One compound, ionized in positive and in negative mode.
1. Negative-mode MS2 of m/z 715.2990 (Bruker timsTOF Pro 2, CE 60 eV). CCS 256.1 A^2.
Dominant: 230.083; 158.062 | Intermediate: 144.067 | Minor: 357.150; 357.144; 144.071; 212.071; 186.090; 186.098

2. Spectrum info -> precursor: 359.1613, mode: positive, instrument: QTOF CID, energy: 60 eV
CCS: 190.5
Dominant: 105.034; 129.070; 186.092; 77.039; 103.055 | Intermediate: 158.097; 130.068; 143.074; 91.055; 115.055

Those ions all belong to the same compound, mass 358.1531 from 715.2990 as [2M-H]-, 358.1540 from 359.1613 as [M+H]+.
Identify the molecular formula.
C19H22N2O5
Major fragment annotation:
from the [2M-H]- precursor, 158.062 C10H8NO-; 144.067 C6H10NO3-
Annotated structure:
O=C(O)CC1CN(C(=O)CCCc2ncc(-c3ccccc3)o2)CCO1
